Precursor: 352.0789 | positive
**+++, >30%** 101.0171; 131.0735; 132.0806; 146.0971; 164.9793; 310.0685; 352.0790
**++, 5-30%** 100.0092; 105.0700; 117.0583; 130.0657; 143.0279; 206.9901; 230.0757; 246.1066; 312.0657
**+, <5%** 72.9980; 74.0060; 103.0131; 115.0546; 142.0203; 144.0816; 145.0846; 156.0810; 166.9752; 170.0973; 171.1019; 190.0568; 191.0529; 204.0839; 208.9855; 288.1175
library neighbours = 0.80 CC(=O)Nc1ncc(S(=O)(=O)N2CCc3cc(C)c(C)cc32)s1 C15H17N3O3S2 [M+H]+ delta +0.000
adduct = [M+H]+
neutral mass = 351.0711
candidate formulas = C15H17N3O3S2 (+1.4 ppm), C20H11F2NO3 (+2.6 ppm), C14H14ClN5O4 (-5.2 ppm); 108 CHNOPSFCl formulas within 10 ppm
formula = C15H17N3O3S2
neutral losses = C2H2O (ketene) to 310.0685
name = N-{5-[(2,2-dimethyl-2,3-dihydro-1H-indol-1-yl)sulfonyl]-1,3-thiazol-2-yl}acetamide
smiles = S(=O)(=O)(c1cnc(NC(C)=O)s1)N1c2ccccc2CC1(C)C
instrument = Bruker timsTOF Pro 2
collision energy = 20/40/60 eV combined
ccs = 179.8
